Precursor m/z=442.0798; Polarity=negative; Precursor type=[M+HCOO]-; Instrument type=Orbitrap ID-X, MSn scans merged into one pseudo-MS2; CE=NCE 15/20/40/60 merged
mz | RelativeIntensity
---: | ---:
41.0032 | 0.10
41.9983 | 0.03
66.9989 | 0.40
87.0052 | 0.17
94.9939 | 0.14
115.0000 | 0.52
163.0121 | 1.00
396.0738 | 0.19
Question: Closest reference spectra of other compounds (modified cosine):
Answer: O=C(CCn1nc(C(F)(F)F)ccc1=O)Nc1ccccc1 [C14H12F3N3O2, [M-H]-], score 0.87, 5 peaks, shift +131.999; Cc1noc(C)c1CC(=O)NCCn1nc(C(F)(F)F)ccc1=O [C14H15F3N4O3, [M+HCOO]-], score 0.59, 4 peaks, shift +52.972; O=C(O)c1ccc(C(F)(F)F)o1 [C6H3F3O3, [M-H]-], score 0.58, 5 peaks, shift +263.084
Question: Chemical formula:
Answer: C16H14F3N5O2S
Question: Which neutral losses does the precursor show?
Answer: CH2O2 (formic acid from the adduct) to 396.0738
Question: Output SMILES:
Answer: Cn1nc(-c2cccs2)cc1C(=O)NCCn1nc(C(F)(F)F)ccc1=O
